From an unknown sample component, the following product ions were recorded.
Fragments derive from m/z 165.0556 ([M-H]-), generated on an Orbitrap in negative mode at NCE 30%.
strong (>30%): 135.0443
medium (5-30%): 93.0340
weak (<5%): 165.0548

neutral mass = 166.0630
precursor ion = C9H9O3-
formula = C9H10O3
rdbe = 5
name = 3,4'-Dihydroxypropiophenone
smiles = c1(C(=O)CCO)ccc(O)cc1
